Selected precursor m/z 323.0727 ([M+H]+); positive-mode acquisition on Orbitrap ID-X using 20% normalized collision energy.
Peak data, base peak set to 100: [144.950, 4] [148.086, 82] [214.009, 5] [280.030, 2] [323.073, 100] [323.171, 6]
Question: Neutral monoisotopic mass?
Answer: 322.0655
Question: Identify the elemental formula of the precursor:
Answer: C14H16ClN4OS+
Question: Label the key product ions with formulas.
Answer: 214.009 C9H9ClNOS+; 148.086 C8H10N3+; 144.950 C5H2ClOS+
Question: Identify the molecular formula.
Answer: C14H15ClN4OS
Question: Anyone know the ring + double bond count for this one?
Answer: 9
Question: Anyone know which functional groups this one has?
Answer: amide, thiophene, aryl chloride
Question: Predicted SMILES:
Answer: Cc1ccc(N2CC(N(C)C(=O)c3ccc(Cl)s3)C2)nn1
